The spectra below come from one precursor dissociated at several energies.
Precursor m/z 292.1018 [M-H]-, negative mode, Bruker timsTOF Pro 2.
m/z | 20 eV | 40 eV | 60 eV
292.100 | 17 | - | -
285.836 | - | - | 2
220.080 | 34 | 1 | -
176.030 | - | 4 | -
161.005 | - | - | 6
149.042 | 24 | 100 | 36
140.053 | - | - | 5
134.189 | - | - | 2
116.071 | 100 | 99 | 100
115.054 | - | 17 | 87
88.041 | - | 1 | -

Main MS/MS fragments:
220.080 C12H14NOS-; 149.042 C9H9S-; 116.071 C5H10NO2-; 115.054 C9H7-
Identify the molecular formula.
C15H19NO3S
Which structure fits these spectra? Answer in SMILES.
CCN(CCC(=O)O)C(=O)C1SCCc2ccccc21
Name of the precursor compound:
3-[1-(3,4-dihydro-1H-2-benzothiopyran-1-yl)-N-ethylformamido]propanoic acid
